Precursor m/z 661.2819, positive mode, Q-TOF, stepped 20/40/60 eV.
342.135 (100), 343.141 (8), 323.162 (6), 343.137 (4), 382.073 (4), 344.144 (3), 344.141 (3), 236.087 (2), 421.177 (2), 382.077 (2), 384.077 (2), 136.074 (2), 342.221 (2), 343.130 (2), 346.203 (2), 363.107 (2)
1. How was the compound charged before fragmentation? [2M+Na]+
2. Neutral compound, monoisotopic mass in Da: 319.1467
3. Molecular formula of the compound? C15H21N5OS
4. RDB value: 8
5. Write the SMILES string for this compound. c1nc(CC)c(C(=O)N2CCN(C)C(c3nccn3C)C2)s1
